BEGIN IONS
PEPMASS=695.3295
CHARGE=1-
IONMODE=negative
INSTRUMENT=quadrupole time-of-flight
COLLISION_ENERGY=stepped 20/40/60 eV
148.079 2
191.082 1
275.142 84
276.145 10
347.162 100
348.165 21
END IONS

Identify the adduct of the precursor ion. [2M-H]-
Identify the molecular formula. C18H24N2O5
Peak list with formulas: 347.162 C18H23N2O5-, 275.142 C15H19N2O3-
Functional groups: carboxylic acid; amide; benzene ring
Candidate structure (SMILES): CC(=O)NCc1ccc(C(=O)N(CCC(=O)O)CC2CCCO2)cc1
Title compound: 3-{1-[4-(acetamidomethyl)phenyl]-N-[(oxolan-2-yl)methyl]formamido}propanoic acid
